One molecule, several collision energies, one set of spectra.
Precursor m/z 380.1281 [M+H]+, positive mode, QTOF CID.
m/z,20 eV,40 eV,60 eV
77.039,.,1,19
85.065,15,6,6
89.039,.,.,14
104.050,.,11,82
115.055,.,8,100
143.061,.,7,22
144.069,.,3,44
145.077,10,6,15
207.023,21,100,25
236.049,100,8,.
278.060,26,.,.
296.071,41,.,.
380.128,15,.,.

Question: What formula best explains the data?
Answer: C17H21N3O5S
Question: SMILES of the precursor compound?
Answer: c1c(S(=O)(=O)N(CCC(=O)O)C2CCOCC2)cnn1-c1ccccc1
